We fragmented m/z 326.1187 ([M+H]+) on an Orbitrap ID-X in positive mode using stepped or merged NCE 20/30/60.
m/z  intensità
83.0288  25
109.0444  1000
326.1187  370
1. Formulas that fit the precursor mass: C19H16FNO3 (0.0 ppm), C11H20FN3O5S (+2.0 ppm), C13H17FN5O2P (+3.2 ppm), C8H19ClF3N5O3 (-4.4 ppm); 29 CHNOPSFCl formulas within 5 ppm
2. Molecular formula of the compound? C19H16FNO3
3. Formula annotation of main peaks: 109.0444 C7H6F+
4. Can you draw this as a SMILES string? COC(=O)c1cc(OCc2ccccc2F)c2cc(C)ccc2n1
